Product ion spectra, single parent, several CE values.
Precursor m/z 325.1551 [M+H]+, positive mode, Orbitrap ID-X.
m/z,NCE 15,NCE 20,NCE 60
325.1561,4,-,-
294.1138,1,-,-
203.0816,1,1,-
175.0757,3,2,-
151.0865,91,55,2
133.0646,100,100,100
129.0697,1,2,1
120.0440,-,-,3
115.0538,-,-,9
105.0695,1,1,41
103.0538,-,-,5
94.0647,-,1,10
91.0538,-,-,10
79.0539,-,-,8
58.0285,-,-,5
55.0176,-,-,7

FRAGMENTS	151.0865 C8H11N2O+, 133.0646 C9H9O+, 105.0695 C8H9+, 94.0647 C6H8N+, 91.0538 C7H7+
FORMULA	C19H20N2O3
SMILES	CNC(=O)c1cccc(NC(=O)CC2OCCc3ccccc32)c1
